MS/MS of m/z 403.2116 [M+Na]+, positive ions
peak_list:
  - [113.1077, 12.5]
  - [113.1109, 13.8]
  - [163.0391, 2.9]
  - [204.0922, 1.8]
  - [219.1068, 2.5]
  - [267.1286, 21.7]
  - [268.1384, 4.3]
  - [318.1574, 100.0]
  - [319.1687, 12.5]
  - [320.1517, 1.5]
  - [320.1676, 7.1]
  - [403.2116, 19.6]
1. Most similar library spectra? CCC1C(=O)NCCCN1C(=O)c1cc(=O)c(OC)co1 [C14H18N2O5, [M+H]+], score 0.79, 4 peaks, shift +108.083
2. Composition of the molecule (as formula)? C22H28N4O2
3. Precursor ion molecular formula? C22H28N4NaO2+
4. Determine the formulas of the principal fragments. 318.1574 C18H21N3NaO+, 113.1077 C6H13N2+
5. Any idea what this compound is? N4-[phenyl(pyridin-2-yl)methyl]-N1-(propan-2-yl)piperidine-1,4-dicarboxamide
6. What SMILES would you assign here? CC(C)NC(=O)N1CCC(C(=O)NC(c2ccccc2)c2ccccn2)CC1
7. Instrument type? Bruker timsTOF Pro 2
8. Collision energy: 40 eV
9. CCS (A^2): 196.1
